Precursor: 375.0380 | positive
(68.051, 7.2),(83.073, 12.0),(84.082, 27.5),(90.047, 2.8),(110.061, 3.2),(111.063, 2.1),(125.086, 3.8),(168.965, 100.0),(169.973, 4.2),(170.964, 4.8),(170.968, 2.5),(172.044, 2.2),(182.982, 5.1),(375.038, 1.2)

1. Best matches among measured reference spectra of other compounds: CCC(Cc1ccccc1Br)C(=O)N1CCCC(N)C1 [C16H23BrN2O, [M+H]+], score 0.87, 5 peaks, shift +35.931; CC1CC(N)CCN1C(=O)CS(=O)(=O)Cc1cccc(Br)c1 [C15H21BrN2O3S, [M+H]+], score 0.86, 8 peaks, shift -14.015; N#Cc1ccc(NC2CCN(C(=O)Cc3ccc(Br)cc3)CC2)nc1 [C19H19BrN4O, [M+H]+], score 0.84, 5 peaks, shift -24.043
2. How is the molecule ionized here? [M+H]+
3. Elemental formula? C14H19BrN2O3S
4. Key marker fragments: 84.082 = tetrahydropyridinium (piperidine type)
5. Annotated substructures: amide, sulfone, primary amine, benzene ring, piperidine, aryl bromide
6. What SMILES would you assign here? NC1CCCN(C(=O)CS(=O)(=O)Cc2cccc(Br)c2)C1
7. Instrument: Bruker timsTOF Pro 2
8. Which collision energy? 40 eV
9. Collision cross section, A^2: 172.3
